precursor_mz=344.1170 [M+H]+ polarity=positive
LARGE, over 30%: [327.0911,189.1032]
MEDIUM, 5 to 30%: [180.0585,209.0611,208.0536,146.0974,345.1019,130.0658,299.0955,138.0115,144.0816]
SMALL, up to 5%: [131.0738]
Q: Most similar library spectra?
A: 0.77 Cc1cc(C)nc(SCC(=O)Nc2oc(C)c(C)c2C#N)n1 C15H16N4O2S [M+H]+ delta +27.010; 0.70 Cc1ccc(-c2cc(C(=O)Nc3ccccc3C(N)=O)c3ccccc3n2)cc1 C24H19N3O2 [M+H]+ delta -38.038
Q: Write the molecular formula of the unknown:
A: C18H18ClN3O2
Q: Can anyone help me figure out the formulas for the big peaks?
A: 327.0911 C18H16ClN2O2+; 208.0536 C11H11ClNO+; 180.0585 C10H11ClN+; 146.0974 C10H12N+; 130.0658 C9H8N+
Q: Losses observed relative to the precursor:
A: H3N (ammonia) to 327.0911
Q: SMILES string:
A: c1ccc(Cl)c(N2CCCC(Nc3cccc(C(N)=O)c3)C2=O)c1
Q: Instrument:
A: Bruker timsTOF Pro 2
Q: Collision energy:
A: 20/40/60 eV combined
Q: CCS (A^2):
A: 176.1
